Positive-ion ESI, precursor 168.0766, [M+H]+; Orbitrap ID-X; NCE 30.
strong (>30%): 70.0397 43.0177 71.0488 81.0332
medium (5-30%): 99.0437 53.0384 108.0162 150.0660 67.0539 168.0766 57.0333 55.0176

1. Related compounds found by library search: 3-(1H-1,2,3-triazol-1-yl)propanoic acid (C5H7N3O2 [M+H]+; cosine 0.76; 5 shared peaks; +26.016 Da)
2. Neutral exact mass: 167.0695
3. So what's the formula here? C7H9N3O2
4. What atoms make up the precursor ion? C7H10N3O2+
5. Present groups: carboxylic acid
6. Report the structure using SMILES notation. O=C(O)C1CC(n2ccnn2)C1
7. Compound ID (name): (1R,3r)-3-(1H-1,2,3-triazol-1-yl)cyclobutane-1-carboxylic acid
